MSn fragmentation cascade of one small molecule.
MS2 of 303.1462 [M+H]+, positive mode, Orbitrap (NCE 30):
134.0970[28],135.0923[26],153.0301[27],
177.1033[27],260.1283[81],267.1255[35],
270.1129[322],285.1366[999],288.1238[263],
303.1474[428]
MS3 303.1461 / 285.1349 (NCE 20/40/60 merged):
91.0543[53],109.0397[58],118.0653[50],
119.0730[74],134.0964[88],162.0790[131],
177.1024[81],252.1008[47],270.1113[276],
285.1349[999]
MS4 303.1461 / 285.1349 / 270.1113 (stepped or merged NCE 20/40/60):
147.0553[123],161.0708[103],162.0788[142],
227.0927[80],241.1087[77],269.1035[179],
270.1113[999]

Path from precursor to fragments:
C15H19N4O3+, minus H2O gives C15H17N4O2+, minus CH3 gives C14H14N4O2+
1. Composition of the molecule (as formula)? C15H18N4O3
2. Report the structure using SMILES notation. N(C)(C)c1cccc(NC(=O)c2c(C(=O)O)cnn2C)c1C
